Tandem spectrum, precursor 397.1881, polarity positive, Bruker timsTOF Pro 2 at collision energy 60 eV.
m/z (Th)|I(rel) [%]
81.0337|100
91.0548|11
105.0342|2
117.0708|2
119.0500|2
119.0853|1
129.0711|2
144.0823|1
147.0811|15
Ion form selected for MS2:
[M+H]+
The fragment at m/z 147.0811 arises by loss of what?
C11H14N4O3
Which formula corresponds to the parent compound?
C21H24N4O4
Molecular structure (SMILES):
c1ccc(CNC(=O)Cn2nc(C3OCCC3c3ccccc3)n(CC)c2=O)o1
